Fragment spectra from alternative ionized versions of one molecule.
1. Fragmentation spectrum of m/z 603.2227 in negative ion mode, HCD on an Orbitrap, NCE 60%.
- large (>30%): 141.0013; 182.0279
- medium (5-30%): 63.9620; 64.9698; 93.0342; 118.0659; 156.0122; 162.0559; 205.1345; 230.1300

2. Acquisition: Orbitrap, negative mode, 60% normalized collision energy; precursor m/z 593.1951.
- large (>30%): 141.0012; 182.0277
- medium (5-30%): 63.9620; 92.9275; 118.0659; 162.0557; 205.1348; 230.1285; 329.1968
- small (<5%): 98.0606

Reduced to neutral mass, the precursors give 558.2245 from 603.2227 as [M+HCOO]-; 558.2257 from 593.1951 as [M+Cl]-.
- Which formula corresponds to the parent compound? C26H34N6O6S
- Exercise: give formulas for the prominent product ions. from the [M+HCOO]- precursor, 182.0279 C8H8NO2S-, 162.0559 C9H8NO2-, 141.0013 C6H5O2S-, 118.0659 C8H8N-, 63.9620 O2S-
- What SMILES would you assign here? NC(N)=NCCCCC(=O)Nc1ccc(CC(NC(=O)C2CCCN2S(=O)(=O)c2ccccc2)C(=O)O)cc1
